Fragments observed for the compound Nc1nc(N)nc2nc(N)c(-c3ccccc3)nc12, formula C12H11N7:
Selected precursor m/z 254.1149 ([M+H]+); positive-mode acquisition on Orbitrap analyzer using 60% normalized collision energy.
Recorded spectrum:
237.0886:100(C12H9N6+) 104.0495:70 195.0667:42 168.0558:34 143.0605:25 254.1151:24(C12H12N7+) 210.0778:18 212.0934:12
